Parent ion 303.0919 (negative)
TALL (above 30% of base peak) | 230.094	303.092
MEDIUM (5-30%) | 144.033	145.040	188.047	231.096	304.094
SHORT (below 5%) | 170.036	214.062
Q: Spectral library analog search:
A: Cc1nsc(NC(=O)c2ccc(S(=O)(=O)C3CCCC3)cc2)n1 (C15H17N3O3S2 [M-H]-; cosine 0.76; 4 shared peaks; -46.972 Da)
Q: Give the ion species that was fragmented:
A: [M-H]-
Q: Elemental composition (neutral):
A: C14H16N4O2S
Q: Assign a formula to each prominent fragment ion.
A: 144.033 C8H4N2O-
Q: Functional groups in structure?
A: amide, benzene ring
Q: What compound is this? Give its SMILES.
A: Cc1nsc(NC(=O)c2ccc(C(=O)NC(C)C)cc2)n1
Q: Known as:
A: N1-(3-methyl-1,2,4-thiadiazol-5-yl)-N4-(propan-2-yl)benzene-1,4-dicarboxamide
Q: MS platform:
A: Bruker timsTOF Pro 2
Q: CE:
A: stepped 20/40/60 eV
Q: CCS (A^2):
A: 191.1
